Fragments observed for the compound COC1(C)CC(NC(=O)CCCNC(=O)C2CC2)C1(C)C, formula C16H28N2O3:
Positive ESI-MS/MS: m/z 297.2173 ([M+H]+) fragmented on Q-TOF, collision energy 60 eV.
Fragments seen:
65.0386:5 67.0547:68 69.0340:44 77.0388:14 79.0540:6 80.0623:9 85.0789:3 86.0606:48 91.0545:9 93.0706:33 95.0865:100 127.1136:5
